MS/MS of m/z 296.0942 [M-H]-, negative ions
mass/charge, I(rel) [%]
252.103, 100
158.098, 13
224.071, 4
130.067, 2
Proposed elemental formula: C17H15NO4
Ring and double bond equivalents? 11
Propose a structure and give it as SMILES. O=C(O)c1coc(C(=O)N2CC3(CCC3)c3ccccc32)c1
Which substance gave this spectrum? 5-({1',2'-dihydrospiro[cyclobutane-1,3'-indol]-1'-yl}carbonyl)furan-3-carboxylic acid
Instrument: Bruker timsTOF Pro 2
Collision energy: 20 eV
Collision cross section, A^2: 181.3
